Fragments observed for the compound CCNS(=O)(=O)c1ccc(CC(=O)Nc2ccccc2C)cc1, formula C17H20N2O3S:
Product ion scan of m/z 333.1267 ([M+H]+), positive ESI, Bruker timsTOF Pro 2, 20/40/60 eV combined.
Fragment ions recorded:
{91.0544 15%, 93.0575 21%, 106.0654 13%, 107.0728 9%, 108.0811 22%, 118.0654 7%, 119.0728 4%, 134.0969 26%, 146.0606 6%, 149.0972 5%, 180.0811 11%, 181.0890 13%, 194.0971 4%, 196.1122 9%, 224.1077 100%, 226.1220 5%, 288.0688 9%, 333.1273 47%}
Ion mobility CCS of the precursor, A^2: 183.6
